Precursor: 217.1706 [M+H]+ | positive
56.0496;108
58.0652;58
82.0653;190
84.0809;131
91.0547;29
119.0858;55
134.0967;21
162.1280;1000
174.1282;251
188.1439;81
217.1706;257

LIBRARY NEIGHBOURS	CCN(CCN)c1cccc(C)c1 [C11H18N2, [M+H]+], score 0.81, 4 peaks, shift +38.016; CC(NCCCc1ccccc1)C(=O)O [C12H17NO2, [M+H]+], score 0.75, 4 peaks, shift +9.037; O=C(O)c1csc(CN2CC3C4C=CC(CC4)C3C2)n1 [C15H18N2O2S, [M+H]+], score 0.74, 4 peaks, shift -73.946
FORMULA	C14H20N2
NAME	GSK-LSD1
SMILES	c1ccc(C2CC2NC2CCNCC2)cc1
INSTRUMENT	Orbitrap ID-X
COLLISION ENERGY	NCE 15
